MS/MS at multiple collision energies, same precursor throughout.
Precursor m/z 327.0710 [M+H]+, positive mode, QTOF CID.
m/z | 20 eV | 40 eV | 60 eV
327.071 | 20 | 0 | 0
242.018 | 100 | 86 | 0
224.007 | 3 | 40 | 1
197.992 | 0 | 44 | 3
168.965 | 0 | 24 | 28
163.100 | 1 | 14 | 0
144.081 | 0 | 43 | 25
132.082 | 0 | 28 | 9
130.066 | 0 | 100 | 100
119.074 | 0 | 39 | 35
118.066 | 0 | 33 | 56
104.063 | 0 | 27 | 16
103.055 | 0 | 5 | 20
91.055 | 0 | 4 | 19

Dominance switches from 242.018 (C10H13BrNO+) to 130.066 (C9H8N+) across the collision energy range.
Question: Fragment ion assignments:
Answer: 242.018 C10H13BrNO+, 224.007 C10H11BrN+, 197.992 C8H9BrN+, 168.965 C7H6Br+, 163.100 C10H13NO+, 144.081 C10H10N+, 132.082 C9H10N+, 130.066 C9H8N+
Question: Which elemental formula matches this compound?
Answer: C14H19BrN2O2
Question: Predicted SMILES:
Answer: CC(C)NC(=O)N1CCOC(c2ccccc2Br)C1
